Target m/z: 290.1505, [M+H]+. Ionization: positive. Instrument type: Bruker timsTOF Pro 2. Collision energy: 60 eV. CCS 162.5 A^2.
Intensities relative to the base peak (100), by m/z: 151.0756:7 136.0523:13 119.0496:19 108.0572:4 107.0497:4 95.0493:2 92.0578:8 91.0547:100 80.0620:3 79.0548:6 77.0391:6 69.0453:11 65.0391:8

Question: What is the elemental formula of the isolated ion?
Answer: C15H20N3O3+
Question: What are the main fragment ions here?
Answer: 136.0523 C6H6N3O+, 119.0496 C8H7O+, 91.0547 C7H7+, 69.0453 C3H5N2+, 65.0391 C5H5+
Question: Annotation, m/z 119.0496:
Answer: C8H7O+
Question: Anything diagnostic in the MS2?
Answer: 107.0497 = hydroxybenzyl, 91.0547 = benzyl/tropylium, 77.0391 = phenyl
Question: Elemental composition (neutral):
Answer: C15H19N3O3
Question: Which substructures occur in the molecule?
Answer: amide, phenol, methoxy, benzene ring, pyrazole
Question: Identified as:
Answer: N-[2-(4-hydroxy-3-methoxyphenyl)ethyl]-3-(1H-pyrazol-1-yl)propanamide
Question: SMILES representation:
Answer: COc1cc(CCNC(=O)CCn2cccn2)ccc1O
